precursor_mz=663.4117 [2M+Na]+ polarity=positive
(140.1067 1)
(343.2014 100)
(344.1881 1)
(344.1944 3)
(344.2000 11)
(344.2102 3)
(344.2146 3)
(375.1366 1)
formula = C18H28N2O3
name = 4-ethoxy-N-[1-(3-methoxyphenyl)propan-2-yl]piperidine-1-carboxamide
smiles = CCOC1CCN(C(=O)NC(C)Cc2cccc(OC)c2)CC1
instrument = Bruker timsTOF Pro 2
collision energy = 40 eV
